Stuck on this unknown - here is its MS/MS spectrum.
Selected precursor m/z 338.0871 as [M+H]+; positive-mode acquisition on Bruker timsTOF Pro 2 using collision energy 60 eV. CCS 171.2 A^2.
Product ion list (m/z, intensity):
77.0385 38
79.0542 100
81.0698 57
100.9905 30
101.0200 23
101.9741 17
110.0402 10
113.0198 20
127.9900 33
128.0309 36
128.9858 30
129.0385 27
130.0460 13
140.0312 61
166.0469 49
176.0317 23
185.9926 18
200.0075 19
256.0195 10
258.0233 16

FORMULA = C16H14ClF2N3O
SMILES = CC12CC(CN1c1cnn(-c3ccc(F)cc3F)c(=O)c1Cl)C2
